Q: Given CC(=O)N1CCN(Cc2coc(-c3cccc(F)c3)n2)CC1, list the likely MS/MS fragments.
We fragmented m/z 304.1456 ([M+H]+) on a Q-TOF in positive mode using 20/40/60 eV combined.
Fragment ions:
strong (>30%): 101.0389 121.0453 148.0563 [C9H7FN+] 176.0515 [C10H7FNO+] 304.1462 [C16H19FN3O2+]
medium (5-30%): 262.1349 [C14H17FN3O+]
weak (<5%): 75.0230 [C6H3+] 129.0487
